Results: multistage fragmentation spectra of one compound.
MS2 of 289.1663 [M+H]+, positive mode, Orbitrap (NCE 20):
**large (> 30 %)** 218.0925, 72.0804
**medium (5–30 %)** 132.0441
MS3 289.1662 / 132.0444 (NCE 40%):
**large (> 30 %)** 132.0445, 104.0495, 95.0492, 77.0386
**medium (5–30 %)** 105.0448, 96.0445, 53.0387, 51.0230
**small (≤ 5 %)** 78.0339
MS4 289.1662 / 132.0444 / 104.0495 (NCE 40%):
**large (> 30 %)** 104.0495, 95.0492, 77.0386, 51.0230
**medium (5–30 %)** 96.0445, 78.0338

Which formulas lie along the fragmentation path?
C15H21N4O2+, minus C7H15N3O gives C8H6NO+, minus CO gives C7H6N+
{"formula": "C15H20N4O2", "smiles": "O=C1NCCN1Cc1ccccc1NC(=O)N1CCCC1"}
